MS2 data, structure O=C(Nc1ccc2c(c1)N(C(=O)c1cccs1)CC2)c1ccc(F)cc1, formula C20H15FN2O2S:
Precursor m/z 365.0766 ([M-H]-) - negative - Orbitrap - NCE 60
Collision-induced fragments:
large (over 30%): 41.998 [CNO-], 56.980, 82.996 [C4H3S-], 95.030 [C6H4F-], 253.077
medium (5 to 30%): 157.040 [C9H5N2O-], 159.056 [C9H7N2O-], 185.035 [C10H5N2O2-], 241.043 [C13H9N2OS-], 267.023, 269.038 [C14H9N2O2S-], 281.072, 365.076 [C20H14FN2O2S-]
small (up to 5%): 93.034, 139.019, 227.075
